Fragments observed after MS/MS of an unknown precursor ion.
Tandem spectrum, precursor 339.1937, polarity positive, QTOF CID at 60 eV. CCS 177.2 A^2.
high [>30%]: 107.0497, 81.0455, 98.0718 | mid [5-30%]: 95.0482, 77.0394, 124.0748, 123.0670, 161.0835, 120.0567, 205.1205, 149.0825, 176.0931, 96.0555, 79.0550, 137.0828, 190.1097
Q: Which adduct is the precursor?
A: [M+H]+
Q: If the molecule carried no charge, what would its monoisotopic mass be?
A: 338.1855
Q: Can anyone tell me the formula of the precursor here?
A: C18H23N6O+
Q: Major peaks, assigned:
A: 107.0497 C7H7O+; 98.0718 C4H8N3+; 95.0482 C6H7O+; 81.0455 C4H5N2+; 77.0394 C6H5+
Q: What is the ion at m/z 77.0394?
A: C6H5+
Q: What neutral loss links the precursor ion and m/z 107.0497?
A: C11H16N6
Q: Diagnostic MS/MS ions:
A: 107.0497 = hydroxybenzyl, 77.0394 = phenyl
Q: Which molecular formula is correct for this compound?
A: C18H22N6O
Q: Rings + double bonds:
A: 11
Q: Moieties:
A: phenol, benzene ring, pyrazole, pyrimidine
Q: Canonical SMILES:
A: Cc1cc(N)n(-c2cc(N(C)C(C)Cc3ccc(O)cc3)ncn2)n1
Q: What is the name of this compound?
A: 4-(2-{[6-(5-amino-3-methyl-1H-pyrazol-1-yl)pyrimidin-4-yl](methyl)amino}propyl)phenol
